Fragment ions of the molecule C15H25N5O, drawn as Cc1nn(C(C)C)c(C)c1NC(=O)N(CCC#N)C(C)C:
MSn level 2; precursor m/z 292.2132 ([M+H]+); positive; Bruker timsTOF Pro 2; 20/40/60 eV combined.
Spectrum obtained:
# M/Z|INTENSITY
69.0452|8
95.0611|7
96.0684|4
97.0405|3
110.0720|3
113.1081|2
121.0405|5
123.0433|3
138.0671|100
180.1139|80
250.1664|5
292.2134|38
